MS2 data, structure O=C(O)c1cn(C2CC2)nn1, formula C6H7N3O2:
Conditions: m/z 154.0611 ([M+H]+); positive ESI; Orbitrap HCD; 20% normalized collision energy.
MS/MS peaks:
strong (>30%): 154.061 [C6H8N3O2+]
medium (5-30%): 68.049 53.002 56.049 53.038 41.038 [C3H5+]
weak (<5%): 55.018 80.049
